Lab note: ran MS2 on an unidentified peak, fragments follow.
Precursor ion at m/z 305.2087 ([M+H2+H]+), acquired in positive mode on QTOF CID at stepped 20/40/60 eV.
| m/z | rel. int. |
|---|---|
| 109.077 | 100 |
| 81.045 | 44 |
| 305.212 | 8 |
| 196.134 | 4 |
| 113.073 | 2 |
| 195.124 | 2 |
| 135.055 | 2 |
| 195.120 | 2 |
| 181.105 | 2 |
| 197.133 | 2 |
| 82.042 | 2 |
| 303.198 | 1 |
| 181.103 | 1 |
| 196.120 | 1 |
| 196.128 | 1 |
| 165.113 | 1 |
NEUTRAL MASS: 302.1855
PRECURSOR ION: C15H25N6O+
FRAGMENTS: 196.134 C9H16N4O+, 109.077 C6H9N2+, 81.045 C4H5N2+
FORMULA: C15H22N6O
RDBE: 8
GROUPS: methoxy, tertiary amine, piperazine, pyrazole
SMILES: c1nn(CC)cc1CN1CCN(c2cncc(OC)n2)CC1
NAME: 2-{4-[(1-ethyl-1H-pyrazol-4-yl)methyl]piperazin-1-yl}-6-methoxypyrazine
